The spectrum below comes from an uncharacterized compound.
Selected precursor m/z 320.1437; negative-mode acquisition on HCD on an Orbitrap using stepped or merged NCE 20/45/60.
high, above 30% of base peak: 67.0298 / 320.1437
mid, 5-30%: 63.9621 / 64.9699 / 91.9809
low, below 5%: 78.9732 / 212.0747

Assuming [M-H]-, what neutral mass results? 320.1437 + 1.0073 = 321.1510 Da.
Only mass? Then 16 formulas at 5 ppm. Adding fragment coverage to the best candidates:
C16H23N3O2S -0.4 ppm, 100%
C14H17F2N7 -1.2 ppm, 52%
C11H24ClN7S +2.3 ppm, 52%
C13H21F2N3O4 +3.0 ppm, 52%
C13H24FN3O3S -3.9 ppm, 100%
Rather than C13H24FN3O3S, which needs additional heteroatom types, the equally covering C16H23N3O2S is selected (-0.4 ppm, RDBE 7).
Product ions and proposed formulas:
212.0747 C10H14NO2S-, loss of C6H8N2
91.9809 CH2NO2S-, loss of C15H20N2
67.0298 C3H3N2-, loss of C13H19NO2S
64.9699 HO2S-, loss of C16H21N3
63.9621 O2S-, loss of C16H22N3
Fragment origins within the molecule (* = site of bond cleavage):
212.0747 *NS(=O)(=O)c1c(C)c(C)cc(C)c1C
91.9809 *CNS(*)(=O)=O
67.0298 *n1ccnc1
Verdict: N-(3-Imidazol-1-yl-propyl)-2,3,5,6-tetramethyl-benzenesulfonamide, formula C16H23N3O2S, SMILES Cc1cc(C)c(C)c(S(=O)(=O)NCCCn2ccnc2)c1C.
